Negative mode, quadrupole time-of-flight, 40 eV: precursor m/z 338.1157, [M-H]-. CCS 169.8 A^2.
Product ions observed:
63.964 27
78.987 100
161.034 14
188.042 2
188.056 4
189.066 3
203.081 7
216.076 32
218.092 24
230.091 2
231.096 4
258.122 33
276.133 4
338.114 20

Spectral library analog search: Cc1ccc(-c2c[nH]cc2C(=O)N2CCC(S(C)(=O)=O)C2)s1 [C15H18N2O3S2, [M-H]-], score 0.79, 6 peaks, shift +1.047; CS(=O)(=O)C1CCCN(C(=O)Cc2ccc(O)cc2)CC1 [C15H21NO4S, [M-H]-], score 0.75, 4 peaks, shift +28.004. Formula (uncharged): C13H20F3N3O2S. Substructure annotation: sulfone; tertiary amine; piperidine; pyrazole; trifluoromethyl. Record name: 1-(3-methanesulfonylpropyl)-3-[5-(trifluoromethyl)-1H-pyrazol-3-yl]piperidine. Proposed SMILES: N1(CCCS(C)(=O)=O)CCCC(c2cc(C(F)(F)F)[nH]n2)C1.
